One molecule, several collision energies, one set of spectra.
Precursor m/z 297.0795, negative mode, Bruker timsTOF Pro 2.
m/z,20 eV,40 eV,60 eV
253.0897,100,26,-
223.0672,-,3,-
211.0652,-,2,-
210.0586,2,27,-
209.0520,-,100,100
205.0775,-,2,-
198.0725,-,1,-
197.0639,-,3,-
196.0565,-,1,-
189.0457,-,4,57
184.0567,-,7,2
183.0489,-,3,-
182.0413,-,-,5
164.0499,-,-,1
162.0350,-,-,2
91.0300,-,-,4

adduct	[M-H]-
fragments	253.0897 C14H10FN4-
formula	C15H11FN4O2
smiles	Cn1nncc1C=Cc1cc(C(=O)O)c2ccc(F)cc2n1
